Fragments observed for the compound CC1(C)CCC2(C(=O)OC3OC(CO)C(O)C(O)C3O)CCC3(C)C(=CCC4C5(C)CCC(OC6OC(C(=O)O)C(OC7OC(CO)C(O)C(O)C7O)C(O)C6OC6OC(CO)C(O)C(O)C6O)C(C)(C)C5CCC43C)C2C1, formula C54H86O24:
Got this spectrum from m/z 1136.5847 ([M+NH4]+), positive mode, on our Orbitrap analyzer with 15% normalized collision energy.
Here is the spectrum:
mz,intensity,formula
163.060,16,C6H11O5+
191.180,11,
321.082,46,
325.113,11,
339.092,25,
439.357,100,
